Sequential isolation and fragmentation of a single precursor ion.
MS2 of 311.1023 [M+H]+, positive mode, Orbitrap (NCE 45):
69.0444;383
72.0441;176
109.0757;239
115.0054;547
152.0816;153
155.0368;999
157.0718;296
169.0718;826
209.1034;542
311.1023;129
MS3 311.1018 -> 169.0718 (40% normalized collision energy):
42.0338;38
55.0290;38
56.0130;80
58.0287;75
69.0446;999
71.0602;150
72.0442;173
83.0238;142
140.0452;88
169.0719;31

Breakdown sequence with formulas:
C12H16ClN6O2+ -(C6H7ClN2)-> C6H9N4O2+
Formula: C12H15ClN6O2
Smiles: COc1nc(OC)nc(N2CC(Cn3cc(Cl)cn3)C2)n1
